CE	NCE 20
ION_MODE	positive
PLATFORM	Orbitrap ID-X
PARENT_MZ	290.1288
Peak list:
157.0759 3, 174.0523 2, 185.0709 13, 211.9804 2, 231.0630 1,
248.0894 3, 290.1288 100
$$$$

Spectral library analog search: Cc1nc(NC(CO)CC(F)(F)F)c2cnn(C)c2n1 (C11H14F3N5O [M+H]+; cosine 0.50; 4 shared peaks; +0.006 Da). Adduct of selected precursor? [M+H]+. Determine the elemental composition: C18H15N3O. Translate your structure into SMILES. O=C(NCc1ccccc1)c1cnnc(-c2ccccc2)c1.
